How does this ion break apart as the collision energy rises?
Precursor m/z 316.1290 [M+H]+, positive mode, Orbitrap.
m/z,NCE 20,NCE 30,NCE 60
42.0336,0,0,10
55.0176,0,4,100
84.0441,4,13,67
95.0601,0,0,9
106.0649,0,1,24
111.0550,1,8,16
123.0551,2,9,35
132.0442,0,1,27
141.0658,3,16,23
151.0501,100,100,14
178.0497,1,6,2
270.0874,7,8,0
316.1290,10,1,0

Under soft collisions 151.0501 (C7H7N2O2+) leads; under hard collisions 55.0176 (C3H3O+) leads.
Q: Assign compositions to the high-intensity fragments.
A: 151.0501 C7H7N2O2+, 132.0442 C8H6NO+, 123.0551 C6H7N2O+, 111.0550 C5H7N2O+, 106.0649 C7H8N+, 55.0176 C3H3O+, 42.0336 C2H4N+
Q: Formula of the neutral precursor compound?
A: C16H17N3O4
Q: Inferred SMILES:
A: CCOC(=O)c1ccccc1NC(=O)Cn1cnc(C)cc1=O
